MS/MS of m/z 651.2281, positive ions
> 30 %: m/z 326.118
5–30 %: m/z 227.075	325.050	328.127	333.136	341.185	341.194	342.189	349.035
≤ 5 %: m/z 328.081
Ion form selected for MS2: [2M+H]+. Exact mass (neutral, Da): 325.1096. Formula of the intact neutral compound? C14H19N3O4S. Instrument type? Bruker timsTOF Pro 2. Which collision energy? 20 eV. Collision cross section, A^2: 244.5.
